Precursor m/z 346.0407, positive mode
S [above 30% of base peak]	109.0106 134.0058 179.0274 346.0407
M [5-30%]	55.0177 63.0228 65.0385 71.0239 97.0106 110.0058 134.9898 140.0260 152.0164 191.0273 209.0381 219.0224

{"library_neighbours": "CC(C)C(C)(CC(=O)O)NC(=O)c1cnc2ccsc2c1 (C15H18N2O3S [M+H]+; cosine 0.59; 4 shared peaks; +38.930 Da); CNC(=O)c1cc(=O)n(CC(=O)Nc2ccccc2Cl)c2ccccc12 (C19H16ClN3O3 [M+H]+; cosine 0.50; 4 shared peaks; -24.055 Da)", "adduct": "[M+H]+", "candidate_formulas": "C13H16Cl2F3NS (+0.5 ppm), C16H12ClN3O2S (-1.3 ppm), C8H14Cl2FN7OS (-2.1 ppm); 55 CHNOPSFCl formulas within 5 ppm", "formula": "C16H12ClN3O2S", "smiles": "O=c1cc(-c2cccs2)ncn1CC(=O)Nc1ccccc1Cl", "instrument": "Orbitrap ID-X, MSn scans merged into one pseudo-MS2", "collision_energy": "NCE 20/40/45/60 merged"}
